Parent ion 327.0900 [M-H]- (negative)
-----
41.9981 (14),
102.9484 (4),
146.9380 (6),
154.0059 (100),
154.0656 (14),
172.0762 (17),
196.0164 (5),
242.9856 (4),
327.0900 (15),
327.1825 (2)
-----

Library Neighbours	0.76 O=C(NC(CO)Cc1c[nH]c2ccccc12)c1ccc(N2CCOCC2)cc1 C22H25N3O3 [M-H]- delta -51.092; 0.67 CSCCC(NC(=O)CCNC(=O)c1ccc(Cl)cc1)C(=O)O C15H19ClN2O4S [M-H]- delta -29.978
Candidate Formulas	C18H17ClN2O2 (-1.8 ppm), C11H16F4N4OS (-2.5 ppm), C12H22Cl2N2O4 (+4.9 ppm); 33 CHNOPSFCl formulas within 5 ppm
Formula	C18H17ClN2O2
Rdbe	11
Groups	amide, alcohol, benzene ring, indole, aryl chloride
Smiles	O=C(NC(CO)Cc1c[nH]c2ccccc12)c1ccc(Cl)cc1
Instrument	Orbitrap ID-X
Collision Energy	NCE 30%
